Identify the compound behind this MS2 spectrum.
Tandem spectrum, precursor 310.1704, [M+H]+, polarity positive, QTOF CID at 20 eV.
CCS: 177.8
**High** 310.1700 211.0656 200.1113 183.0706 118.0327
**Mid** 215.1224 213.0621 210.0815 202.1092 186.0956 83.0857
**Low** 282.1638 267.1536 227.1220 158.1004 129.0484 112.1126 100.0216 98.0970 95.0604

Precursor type [M+H]+; M(neutral) = 310.1704 - 1.0073 = 309.1631 Da.
The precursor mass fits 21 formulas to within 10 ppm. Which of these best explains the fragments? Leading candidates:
C11H24FN5O2S -1.1 ppm, 59%
C9H18F3N9 -1.9 ppm, 63%
C14H23N5OS +2.6 ppm, 98%
C12H28N3O2PS -2.8 ppm, 92%
C11H27N5OS2 -8.3 ppm, 55%
Top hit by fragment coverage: C14H23N5OS [+2.6 ppm, RDBE 6]
Reading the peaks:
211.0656 C8H11N4OS+, loss of C6H13N
210.0815 C8H12N5S+, loss of C6H12O
200.1113 C10H18NOS+, loss of C4H6N4
186.0956 C9H16NOS+, loss of C5H8N4
183.0706 C7H11N4S+, loss of C7H13NO
118.0327 C4H8NOS+, loss of C10H16N4
100.0216 C4H6NS+, loss of C10H18N4O
98.0970 C6H12N+, loss of C8H12N4OS
83.0857 C6H11+, loss of C8H13N5OS
Likely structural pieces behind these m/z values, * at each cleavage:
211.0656 *C(=O)C(C)SCc1nnnn1C1CC1
200.1113 *CSC(C)C(=O)NC1CCCCC1
186.0956 *SC(C)C(=O)NC1CCCCC1
183.0706 *C(C)SCc1nnnn1C1CC1
Correct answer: C1CC1n1nnnc1CSC(C)C(=O)NC1CCCCC1 with formula C14H23N5OS
Isomers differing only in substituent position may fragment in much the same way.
